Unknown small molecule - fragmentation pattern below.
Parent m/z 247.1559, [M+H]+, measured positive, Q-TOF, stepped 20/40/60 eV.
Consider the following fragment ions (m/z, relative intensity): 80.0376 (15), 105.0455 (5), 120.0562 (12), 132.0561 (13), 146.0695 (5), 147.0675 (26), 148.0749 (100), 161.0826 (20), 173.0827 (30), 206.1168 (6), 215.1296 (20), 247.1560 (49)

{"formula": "C13H18N4O", "smiles": "C=CCN(CCOC)c1nccn2nc(C)cc12"}
